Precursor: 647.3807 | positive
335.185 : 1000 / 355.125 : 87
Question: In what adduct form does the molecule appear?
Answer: [2M+Na]+
Question: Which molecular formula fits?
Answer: C18H24N4O
Question: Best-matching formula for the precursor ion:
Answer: C36H48N8NaO2+
Question: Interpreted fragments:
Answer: 335.185 C18H24N4NaO+
Question: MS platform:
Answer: Bruker timsTOF Pro 2
Question: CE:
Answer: 20 eV
Question: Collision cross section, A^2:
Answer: 249.9
